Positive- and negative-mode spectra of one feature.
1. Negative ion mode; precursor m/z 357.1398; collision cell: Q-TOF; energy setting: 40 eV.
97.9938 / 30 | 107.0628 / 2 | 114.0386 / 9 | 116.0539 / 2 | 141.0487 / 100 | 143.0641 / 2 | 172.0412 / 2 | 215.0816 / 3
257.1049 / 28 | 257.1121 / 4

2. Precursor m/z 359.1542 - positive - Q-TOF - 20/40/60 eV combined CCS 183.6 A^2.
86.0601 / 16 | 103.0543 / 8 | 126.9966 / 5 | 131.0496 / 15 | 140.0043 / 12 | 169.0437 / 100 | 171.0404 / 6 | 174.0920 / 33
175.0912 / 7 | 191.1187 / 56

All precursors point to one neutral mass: 358.1471 from 357.1398 as [M-H]-; 358.1469 from 359.1542 as [M+H]+.
Q: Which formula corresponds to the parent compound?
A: C18H22N4O2S
Q: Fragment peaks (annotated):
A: from the [M-H]- precursor, 215.0816 C12H11N2O2-; 141.0487 C6H9N2S-; 114.0386 C5H8NS-; 97.9938 C3H2N2S-
Q: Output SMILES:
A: CCCc1cnc(NC(=O)N2CCNC(=O)CC2c2ccccc2)s1
